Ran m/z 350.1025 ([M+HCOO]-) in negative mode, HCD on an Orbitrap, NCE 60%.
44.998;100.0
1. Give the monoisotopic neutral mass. 305.1043
2. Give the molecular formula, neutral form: C14H16ClN5O
3. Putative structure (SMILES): O=C(NCc1ccc(Cl)cc1)N1CC(Cn2ccnn2)C1
